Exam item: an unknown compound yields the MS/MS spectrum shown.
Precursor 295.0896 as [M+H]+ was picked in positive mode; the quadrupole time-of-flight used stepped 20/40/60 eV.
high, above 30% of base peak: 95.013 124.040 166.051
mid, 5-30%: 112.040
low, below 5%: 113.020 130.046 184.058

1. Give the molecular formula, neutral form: C14H12F2N2O3
2. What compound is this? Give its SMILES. O=C(CCNC(=O)c1ccco1)Nc1ccc(F)c(F)c1
